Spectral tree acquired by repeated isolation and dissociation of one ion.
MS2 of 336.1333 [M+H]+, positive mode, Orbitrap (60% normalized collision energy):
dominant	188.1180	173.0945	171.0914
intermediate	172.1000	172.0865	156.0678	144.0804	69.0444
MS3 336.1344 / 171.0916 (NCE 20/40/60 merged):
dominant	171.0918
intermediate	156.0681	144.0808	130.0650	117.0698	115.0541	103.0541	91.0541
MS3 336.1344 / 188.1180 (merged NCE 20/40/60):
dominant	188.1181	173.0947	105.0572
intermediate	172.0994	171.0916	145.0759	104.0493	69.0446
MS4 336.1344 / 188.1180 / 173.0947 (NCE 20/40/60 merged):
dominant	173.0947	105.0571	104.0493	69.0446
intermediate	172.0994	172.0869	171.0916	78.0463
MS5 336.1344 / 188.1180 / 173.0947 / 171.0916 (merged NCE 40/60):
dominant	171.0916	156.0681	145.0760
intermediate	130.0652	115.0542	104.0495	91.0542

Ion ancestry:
C19H18N3O3+, minus C8H7NO3 gives C11H11N2+
C19H18N3O3+, minus C8H4O3 gives C11H14N3+, minus CH3 gives C10H11N3+
- Suggest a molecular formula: C19H17N3O3
- Assigned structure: CC(NC(=O)c1ccccc1C(=O)O)c1ccc(-n2ccnc2)cc1
